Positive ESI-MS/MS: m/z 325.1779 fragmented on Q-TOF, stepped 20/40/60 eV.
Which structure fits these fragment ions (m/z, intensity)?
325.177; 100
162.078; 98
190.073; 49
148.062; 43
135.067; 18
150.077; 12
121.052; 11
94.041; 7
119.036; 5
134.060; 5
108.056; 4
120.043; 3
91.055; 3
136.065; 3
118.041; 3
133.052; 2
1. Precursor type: [M+H]+
2. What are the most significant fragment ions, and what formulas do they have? 190.073 C8H8N5O+, 162.078 C7H8N5+, 150.077 C6H8N5+, 148.062 C6H6N5+, 121.052 C5H5N4+
3. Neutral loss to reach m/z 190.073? C9H13N
4. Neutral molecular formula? C17H20N6O
5. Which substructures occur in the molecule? amide; aniline nitrogen; benzene ring; imidazole; pyrimidine
6. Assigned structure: CC(CNC(=O)CN(C)c1ncnc2nc[nH]c12)c1ccccc1
